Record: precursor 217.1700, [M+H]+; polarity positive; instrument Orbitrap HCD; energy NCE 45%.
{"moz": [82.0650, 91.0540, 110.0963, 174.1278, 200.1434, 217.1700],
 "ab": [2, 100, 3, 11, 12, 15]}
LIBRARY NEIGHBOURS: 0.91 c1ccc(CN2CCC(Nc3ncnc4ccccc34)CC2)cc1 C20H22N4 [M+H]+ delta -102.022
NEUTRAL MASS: 216.1626
CANDIDATE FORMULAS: C14H20N2 (+0.3 ppm), C11H21FN2O (-4.9 ppm)
FORMULA: C14H20N2
FRAGMENTS: 200.1434 C14H18N+, 174.1278 C12H16N+, 91.0540 C7H7+
NEUTRAL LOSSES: H3N (ammonia) to 200.1434
DIAGNOSTIC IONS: 91.0540 = benzyl/tropylium
SMILES: NC1CC2CCC(C1)N2Cc1ccccc1
